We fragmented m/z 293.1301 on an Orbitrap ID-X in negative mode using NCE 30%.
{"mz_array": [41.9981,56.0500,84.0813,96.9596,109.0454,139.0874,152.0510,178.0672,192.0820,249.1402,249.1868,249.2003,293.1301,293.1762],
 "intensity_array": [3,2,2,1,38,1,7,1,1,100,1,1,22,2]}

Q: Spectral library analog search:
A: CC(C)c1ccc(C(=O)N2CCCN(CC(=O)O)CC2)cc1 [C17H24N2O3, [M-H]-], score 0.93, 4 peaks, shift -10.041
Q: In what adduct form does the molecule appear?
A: [M-H]-
Q: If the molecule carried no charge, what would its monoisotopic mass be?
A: 294.1380
Q: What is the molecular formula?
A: C15H19FN2O3
Q: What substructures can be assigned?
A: carboxylic acid; amide; tertiary amine; benzene ring; aryl fluoride
Q: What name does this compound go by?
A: 2-[4-(4-fluoro-3-methylbenzoyl)-1,4-diazepan-1-yl]acetic acid
Q: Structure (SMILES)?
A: Cc1cc(C(=O)N2CCCN(CC(=O)O)CC2)ccc1F
